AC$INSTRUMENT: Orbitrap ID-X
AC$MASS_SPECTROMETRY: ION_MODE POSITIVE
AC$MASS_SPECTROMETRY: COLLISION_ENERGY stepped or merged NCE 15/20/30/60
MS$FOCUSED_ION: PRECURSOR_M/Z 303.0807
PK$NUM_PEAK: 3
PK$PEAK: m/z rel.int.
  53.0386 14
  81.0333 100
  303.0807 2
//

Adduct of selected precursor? [M+H]+
Possible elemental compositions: C8H20ClN4O2PS (+0.4 ppm), C23H10O (+0.9 ppm), C12H21ClF2S2 (-2.3 ppm), C15H14N2O3S (+3.0 ppm), C9H16F2N2O5S (-4.6 ppm); 26 CHNOPSFCl formulas within 5 ppm
Which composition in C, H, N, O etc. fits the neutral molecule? C15H14N2O3S
Peak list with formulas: 81.0333 C5H5O+; 53.0386 C4H5+
Give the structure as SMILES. COc1ccc2sc(N(Cc3ccco3)C(C)=O)nc2c1
